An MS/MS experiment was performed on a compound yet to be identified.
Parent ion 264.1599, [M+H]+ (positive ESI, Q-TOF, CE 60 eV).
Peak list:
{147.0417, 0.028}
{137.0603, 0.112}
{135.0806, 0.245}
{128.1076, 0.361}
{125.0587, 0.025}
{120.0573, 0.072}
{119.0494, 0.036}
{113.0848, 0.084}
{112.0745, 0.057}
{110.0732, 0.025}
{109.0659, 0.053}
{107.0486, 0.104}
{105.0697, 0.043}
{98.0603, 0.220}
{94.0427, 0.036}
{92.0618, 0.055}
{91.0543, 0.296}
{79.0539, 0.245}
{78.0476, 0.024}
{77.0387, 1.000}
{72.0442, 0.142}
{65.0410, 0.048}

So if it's [M+H]+, the molecule itself is 264.1599 - 1.0073 = 263.1526 Da.
Searched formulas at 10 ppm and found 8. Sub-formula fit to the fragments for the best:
C8H21N7OS -0.8 ppm, 45%
C15H21NO3 +1.8 ppm, 98%
C9H22N5O2P +5.7 ppm, 46%
C13H18FN5 -7.6 ppm, 68%
C8H18FN7O2 +7.7 ppm, 51%
m/z 137.0603 fits C15H21NO3 (as C8H9O2+) and rules out C13H18FN5.
C15H21NO3 explains the most fragment signal, so it is taken as the formula (+1.8 ppm, 6 rings plus double bonds).
Subformula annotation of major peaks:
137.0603 C8H9O2+, loss of C7H13NO
135.0806 C9H11O+, loss of C6H11NO2
128.1076 C7H14NO+, loss of C8H8O2
107.0486 C7H7O+, loss of C8H15NO2; hydroxybenzyl
98.0603 C5H8NO+, loss of C10H14O2
91.0543 C7H7+, loss of C8H15NO3; benzyl/tropylium
79.0539 C6H7+, loss of C9H15NO3
77.0387 C6H5+, loss of C9H17NO3; phenyl
72.0442 C3H6NO+, loss of C12H16O2
Possible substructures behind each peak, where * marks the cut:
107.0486 *c1ccc(OC)cc1*
98.0603 *N(*)C(=O)C(C)(C)C
We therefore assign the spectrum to CC(C)(C)C(=O)N1CCOc2cc(OC)ccc2C1, a compound of formula C15H21NO3.
